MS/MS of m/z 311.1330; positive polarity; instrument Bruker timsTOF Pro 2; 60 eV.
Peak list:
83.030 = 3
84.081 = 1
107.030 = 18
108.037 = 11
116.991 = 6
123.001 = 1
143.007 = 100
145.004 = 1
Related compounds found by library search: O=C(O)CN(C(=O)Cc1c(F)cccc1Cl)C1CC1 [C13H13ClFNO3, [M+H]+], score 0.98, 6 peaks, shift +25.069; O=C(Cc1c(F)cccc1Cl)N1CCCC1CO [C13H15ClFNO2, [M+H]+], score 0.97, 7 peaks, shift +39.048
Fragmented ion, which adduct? [M+H]+
Q: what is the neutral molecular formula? C16H20ClFN2O
Structural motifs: lactam, tertiary amine, benzene ring, piperidine, aryl fluoride, aryl chloride
Output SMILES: O=C1CC(C2CCCCN2Cc2cc(F)ccc2Cl)CN1
